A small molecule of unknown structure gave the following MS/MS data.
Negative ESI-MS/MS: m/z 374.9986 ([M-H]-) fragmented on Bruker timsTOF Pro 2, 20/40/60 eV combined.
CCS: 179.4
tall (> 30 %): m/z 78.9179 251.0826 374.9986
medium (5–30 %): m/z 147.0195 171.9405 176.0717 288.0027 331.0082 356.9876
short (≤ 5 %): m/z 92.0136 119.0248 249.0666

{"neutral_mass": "376.0059", "formula": "C16H13BrN2O4", "groups": "carboxylic acid, amide, benzene ring, pyridine, aryl bromide", "smiles": "O=C(O)C1Cc2ccccc2CN1C(=O)c1c[nH]c(=O)c(Br)c1"}
